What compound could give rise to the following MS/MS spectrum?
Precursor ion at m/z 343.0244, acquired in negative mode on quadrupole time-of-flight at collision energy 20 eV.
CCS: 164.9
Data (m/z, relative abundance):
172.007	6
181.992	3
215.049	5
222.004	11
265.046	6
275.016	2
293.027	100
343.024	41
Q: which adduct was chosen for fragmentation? [M-H]-
What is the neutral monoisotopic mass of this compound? 344.0312
Determine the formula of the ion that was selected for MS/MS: C10H13F2N2O5S2-
Which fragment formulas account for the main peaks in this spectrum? 293.027 C9H13N2O5S2-; 265.046 C9H11F2N2O3S-; 222.004 C7H6F2NO3S-
Determine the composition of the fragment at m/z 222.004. C7H6F2NO3S-
Precursor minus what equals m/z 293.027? CF2
Provide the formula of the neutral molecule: C10H14F2N2O5S2
Equivalents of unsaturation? 4
Which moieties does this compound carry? sulfonamide; benzene ring
Any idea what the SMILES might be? CS(=O)(=O)NCCNS(=O)(=O)c1ccccc1OC(F)F
